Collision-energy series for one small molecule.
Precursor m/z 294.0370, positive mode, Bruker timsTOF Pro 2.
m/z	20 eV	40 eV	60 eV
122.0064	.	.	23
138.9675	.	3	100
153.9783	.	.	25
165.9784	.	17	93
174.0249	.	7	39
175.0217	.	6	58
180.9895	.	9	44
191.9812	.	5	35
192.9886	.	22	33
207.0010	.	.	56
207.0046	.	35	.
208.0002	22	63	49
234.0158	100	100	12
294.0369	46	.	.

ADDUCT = [M+H]+
FRAGMENTS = 234.0158 C10H8N3S2+; 208.0002 C8H6N3S2+; 192.9886 C8H5N2S2+; 191.9812 C8H4N2S2+
FORMULA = C12H11N3O2S2
SMILES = COC(C)C(=O)Nc1nc2ccc3scnc3c2s1
NAME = N-{3,10-dithia-5,12-diazatricyclo[7.3.0.0,2,6]dodeca-1(9),2(6),4,7,11-pentaen-4-yl}-2-methoxypropanamide
